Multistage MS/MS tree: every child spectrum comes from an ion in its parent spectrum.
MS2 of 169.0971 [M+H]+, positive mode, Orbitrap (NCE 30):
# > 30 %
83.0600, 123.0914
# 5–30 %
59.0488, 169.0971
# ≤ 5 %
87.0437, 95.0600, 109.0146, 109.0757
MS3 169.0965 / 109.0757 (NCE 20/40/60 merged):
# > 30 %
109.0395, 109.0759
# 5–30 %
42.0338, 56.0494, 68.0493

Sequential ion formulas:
C8H13N2O2+, minus C2H4O2 gives C6H9N2+
formula: C8H12N2O2
smiles: Cc1ccn(C(C)(C)C(=O)O)n1
